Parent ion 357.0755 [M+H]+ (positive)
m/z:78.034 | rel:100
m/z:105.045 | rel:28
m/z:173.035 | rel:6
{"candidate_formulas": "C14H16N2O7S (+1.1 ppm), C17H13ClN4O3 (+1.7 ppm), C13H6F2N10O (-3.3 ppm), C11H17F5O5S (-9.7 ppm), C8H20F3N4O2PS2 (-9.9 ppm); 150 CHNOPSFCl formulas within 10 ppm", "formula": "C17H13ClN4O3", "fragments": "173.035 C9H5N2O2+", "smiles": "CNC(=O)c1cc(NC(=O)c2cnc3ccccn3c2=O)ccc1Cl", "instrument": "Bruker timsTOF Pro 2", "collision_energy": "60 eV", "ccs": "182.6"}
